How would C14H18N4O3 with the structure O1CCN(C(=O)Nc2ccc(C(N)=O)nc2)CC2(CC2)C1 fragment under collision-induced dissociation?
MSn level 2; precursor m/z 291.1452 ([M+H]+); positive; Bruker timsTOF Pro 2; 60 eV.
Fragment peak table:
67.055:20,
70.029:20,
76.019:7,
80.049:9,
81.045:14,
85.065:16,
91.030:31,
93.046:9,
107.061:6,
109.041:10,
119.025:100,
162.066:4
